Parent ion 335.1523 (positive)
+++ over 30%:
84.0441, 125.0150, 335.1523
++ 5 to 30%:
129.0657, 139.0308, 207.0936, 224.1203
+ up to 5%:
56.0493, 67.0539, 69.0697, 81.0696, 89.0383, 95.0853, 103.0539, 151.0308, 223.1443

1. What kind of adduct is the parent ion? [M+H]+
2. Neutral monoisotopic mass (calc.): 334.1448
3. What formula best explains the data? C18H23ClN2O2
4. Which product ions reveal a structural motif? 125.0150 = chlorobenzyl
5. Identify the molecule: N-{[1-(4-chlorophenyl)cyclohexyl]methyl}-5-oxopyrrolidine-2-carboxamide
6. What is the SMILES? C1CC(=O)NC1C(=O)NCC1(c2ccc(Cl)cc2)CCCCC1
7. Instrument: Orbitrap ID-X
8. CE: stepped or merged NCE 20/30/60
